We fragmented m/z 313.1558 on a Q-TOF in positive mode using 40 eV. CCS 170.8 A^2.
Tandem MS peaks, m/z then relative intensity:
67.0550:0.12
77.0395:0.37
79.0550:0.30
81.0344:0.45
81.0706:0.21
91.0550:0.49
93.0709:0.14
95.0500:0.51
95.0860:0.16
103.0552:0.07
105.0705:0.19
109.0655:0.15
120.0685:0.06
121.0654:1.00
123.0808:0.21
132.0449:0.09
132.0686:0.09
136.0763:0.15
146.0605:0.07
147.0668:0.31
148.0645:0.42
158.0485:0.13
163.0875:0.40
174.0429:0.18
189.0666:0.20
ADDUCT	[M+H]+
FORMULA	C18H20N2O3
SMILES	COc1cccc(Cc2noc(C34CC3COC43CCC3)n2)c1
